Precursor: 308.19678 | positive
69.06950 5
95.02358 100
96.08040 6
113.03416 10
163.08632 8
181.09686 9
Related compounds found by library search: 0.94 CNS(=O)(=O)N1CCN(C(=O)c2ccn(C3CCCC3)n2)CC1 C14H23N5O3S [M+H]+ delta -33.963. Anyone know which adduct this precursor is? [M+H]+. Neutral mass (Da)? 307.1896. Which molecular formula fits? C16H25N3O3. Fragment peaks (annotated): 163.08632 C9H11N2O+; 96.08040 C6H10N+; 95.02358 C4H3N2O+. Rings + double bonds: 6. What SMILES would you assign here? n1c(C(=O)N2CCC(O)(COC)CC2)ccn1C1CCCC1. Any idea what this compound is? 1-(1-cyclopentyl-1H-pyrazole-3-carbonyl)-4-(methoxymethyl)piperidin-4-ol. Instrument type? Orbitrap ID-X. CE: NCE 60.
